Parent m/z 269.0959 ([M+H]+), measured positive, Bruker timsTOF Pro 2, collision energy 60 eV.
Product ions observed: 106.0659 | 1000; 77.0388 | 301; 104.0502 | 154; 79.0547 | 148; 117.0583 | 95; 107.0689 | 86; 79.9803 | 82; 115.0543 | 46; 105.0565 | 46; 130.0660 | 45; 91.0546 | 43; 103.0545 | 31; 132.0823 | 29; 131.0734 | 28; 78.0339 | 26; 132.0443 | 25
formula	C12H16N2O3S
smiles	CCNS(=O)(=O)c1ccc(N2CCCC2=O)cc1
